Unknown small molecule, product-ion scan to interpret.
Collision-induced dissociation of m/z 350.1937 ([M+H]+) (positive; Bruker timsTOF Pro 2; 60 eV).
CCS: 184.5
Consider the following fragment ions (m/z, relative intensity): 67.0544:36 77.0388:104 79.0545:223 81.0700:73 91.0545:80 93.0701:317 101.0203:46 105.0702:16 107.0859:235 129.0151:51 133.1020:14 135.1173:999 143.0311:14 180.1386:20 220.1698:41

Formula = C20H25F2NO2
Smiles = CC(COc1ccc(F)cc1F)NC(=O)C12CC3CC(CC(C3)C1)C2
